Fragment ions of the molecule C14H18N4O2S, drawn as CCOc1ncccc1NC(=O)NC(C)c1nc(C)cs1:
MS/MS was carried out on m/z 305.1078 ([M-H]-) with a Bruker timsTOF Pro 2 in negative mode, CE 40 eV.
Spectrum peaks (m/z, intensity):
108.032 <1000> = C5H4N2O- | 109.040 <436> = C5H5N2O- | 137.072 <151> = C7H9N2O-
